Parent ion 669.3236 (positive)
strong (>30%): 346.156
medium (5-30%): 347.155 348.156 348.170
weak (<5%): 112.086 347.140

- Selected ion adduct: [2M+Na]+
- MolecularFormula: C16H25N3O2S
- Structural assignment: c1(C)cc(C)n(CC(=O)N(CC2CCCO2)C2CCSC2)n1
- Identified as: 2-(3,5-dimethyl-1H-pyrazol-1-yl)-N-[(oxolan-2-yl)methyl]-N-(thiolan-3-yl)acetamide
- Which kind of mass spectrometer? Bruker timsTOF Pro 2
- Collision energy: 60 eV
- Collision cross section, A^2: 253.3
